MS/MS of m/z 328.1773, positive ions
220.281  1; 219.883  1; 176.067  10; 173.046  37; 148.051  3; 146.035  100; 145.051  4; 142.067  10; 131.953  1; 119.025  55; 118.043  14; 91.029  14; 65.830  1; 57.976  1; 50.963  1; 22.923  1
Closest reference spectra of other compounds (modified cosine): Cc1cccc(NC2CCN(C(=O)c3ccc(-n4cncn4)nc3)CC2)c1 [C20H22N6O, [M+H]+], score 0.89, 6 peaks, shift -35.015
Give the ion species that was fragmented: [M+H]+
Which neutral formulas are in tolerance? C14H30FNO2S2 (-0.5 ppm), C17H21N5O2 (+1.5 ppm), C17H29NOS2 (+3.0 ppm), C13H29NO6S (-4.7 ppm); 30 CHNOPSFCl formulas within 10 ppm
Formula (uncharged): C17H21N5O2
Major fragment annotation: 173.046 C8H5N4O+, 145.051 C7H5N4+, 119.025 C6H3N2O+, 91.029 C5H3N2+
Annotation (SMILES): O=C(c1ccc(-n2cncn2)nc1)N1CCC(OCC2CC2)CC1
MS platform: Bruker timsTOF Pro 2
Collision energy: 60 eV
CCS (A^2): 186.0
